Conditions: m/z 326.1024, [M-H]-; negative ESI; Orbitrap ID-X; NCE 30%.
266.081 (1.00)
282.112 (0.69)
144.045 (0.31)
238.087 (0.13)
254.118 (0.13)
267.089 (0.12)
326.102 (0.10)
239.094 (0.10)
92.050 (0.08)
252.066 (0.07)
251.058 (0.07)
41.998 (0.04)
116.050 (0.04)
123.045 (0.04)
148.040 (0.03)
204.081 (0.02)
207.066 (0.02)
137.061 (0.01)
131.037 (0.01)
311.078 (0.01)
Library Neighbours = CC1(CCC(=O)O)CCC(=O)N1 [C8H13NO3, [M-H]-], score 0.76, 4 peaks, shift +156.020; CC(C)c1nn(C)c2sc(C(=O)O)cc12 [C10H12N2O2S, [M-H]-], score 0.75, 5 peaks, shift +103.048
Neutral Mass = 327.1107
Formula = C18H17NO5
Fragments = 282.112 C17H16NO3-, 267.089 C16H13NO3-, 266.081 C16H12NO3-, 254.118 C16H16NO2-, 252.066 C15H10NO3-, 238.087 C15H12NO2-, 144.045 C9H6NO-, 92.050 C6H6N-
Class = Cinnamic acids and derivatives / Cinnamic acid amides
Smiles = COc1ccc(C=CC(=O)Nc2ccccc2C(=O)O)cc1OC
Name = tranilast
